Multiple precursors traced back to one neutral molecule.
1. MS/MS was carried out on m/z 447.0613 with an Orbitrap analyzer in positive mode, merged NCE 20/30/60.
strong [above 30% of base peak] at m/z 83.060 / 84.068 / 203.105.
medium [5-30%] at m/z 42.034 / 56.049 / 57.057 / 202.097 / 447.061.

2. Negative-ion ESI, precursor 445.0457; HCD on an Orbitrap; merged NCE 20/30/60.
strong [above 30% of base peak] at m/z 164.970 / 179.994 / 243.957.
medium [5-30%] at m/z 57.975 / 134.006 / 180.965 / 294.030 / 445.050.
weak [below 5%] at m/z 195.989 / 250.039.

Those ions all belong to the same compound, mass 446.0540 from 447.0613 as [M+H]+, 446.0530 from 445.0457 as [M-H]-.
- Which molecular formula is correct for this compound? C19H18N4O3S3
- Which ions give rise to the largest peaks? from the [M-H]- precursor, 243.957 C8H6NO2S3-, 179.994 C8H6NS2-, 164.970 C7H3NS2-, 134.006 C7H4NS-
- Record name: N-(1,5-dimethyl-3-oxo-2-phenyl-2,3-dihydro-1H-pyrazol-4-yl)-2-(methylthio)-1,3-benzothiazole-6-sulfonamide
- Translate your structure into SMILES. CSc1nc2ccc(S(=O)(=O)Nc3c(C)n(C)n(-c4ccccc4)c3=O)cc2s1
